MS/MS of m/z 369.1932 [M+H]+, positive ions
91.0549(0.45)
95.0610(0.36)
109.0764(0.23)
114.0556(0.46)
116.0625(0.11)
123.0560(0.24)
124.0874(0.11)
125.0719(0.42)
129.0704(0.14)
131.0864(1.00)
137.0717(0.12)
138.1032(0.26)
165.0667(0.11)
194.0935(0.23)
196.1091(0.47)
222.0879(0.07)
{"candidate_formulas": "C18H29N2O4P (-1.5 ppm), C16H32O7S (-2.6 ppm), C20H24N4O3 (+2.9 ppm); 56 CHNOPSFCl formulas within 10 ppm", "formula": "C20H24N4O3", "fragments": "196.1091 C9H14N3O2+, 138.1032 C7H12N3+, 131.0864 C10H11+, 125.0719 C6H9N2O+, 123.0560 C6H7N2O+, 114.0556 C5H8NO2+, 95.0610 C5H7N2+, 91.0549 C7H7+", "smiles": "CN1C(=O)COC(C(=O)NCC2CC2c2ccccc2)C1c1cnn(C)c1", "instrument": "Bruker timsTOF Pro 2", "collision_energy": "40 eV", "ccs": "183.6"}
